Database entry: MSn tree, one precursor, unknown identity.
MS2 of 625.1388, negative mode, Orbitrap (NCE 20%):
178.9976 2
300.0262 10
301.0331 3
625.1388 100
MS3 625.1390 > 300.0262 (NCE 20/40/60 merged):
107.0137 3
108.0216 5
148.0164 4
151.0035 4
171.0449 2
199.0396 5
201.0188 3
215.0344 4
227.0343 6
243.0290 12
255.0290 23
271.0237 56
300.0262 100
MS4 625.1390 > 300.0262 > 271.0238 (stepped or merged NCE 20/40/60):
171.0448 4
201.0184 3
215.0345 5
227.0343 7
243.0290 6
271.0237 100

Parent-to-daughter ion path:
C27H29O17- -(C12H21O10)-> C15H8O7- -(CHO)-> C14H7O6-
Adduct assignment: [M-H]-. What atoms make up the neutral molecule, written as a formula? C27H30O17. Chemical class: Flavonoids / Flavonoid glycosides. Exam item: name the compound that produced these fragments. Baimaside. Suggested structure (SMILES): O=c1c(OC2OC(CO)C(O)C(O)C2OC2OC(CO)C(O)C(O)C2O)c(-c2ccc(O)c(O)c2)oc2cc(O)cc(O)c12.
